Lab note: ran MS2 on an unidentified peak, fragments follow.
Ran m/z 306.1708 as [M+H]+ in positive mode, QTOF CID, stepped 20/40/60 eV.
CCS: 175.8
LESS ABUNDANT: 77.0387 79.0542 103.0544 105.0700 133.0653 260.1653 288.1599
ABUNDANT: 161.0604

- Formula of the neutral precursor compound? C17H23NO4
- Which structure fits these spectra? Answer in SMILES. CCC(CC)(CNC(=O)c1ccc2c(c1)CCOC2)C(=O)O
